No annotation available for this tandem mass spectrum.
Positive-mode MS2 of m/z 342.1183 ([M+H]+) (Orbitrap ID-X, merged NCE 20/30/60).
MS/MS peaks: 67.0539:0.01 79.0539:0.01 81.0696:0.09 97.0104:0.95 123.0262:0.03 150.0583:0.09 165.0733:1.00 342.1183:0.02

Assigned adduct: [M+H]+. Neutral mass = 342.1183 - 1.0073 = 341.1110 Da.
Taking C16H23NO3S2 from the 32 candidates at 5 ppm (-2.7 ppm error, RDBE 6).
Product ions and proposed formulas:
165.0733 C10H13S+, loss of C6H11NO3S
150.0583 C5H12NO2S+, loss of C11H12OS
123.0262 C7H7S+, loss of C9H17NO3S
97.0104 C5H5S+, loss of C11H19NO3S
81.0696 C6H9+, loss of C10H15NO3S2
Structural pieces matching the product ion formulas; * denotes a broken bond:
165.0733 *C1(c2cccs2)CCCCC1
150.0583 *N1CCC(S(C)(=O)=O)C1
81.0696 *C1(*)CCCCC1
It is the C16H23NO3S2 compound drawn as CS(=O)(=O)C1CCN(C(=O)C2(c3cccs3)CCCCC2)C1.
